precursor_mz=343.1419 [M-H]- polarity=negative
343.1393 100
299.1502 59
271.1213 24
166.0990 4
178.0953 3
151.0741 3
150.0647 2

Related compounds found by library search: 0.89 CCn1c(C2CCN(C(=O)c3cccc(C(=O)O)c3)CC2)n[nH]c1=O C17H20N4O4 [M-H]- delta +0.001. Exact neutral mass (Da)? 344.1485. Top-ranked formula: C17H20N4O4. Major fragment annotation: 299.1502 C16H19N4O2-; 271.1213 C14H15N4O2-; 166.0990 C8H12N3O-. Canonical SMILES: CCn1c(C2CCN(C(=O)c3ccc(C(=O)O)cc3)CC2)n[nH]c1=O. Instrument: Bruker timsTOF Pro 2. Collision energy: stepped 20/40/60 eV. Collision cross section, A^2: 218.8.
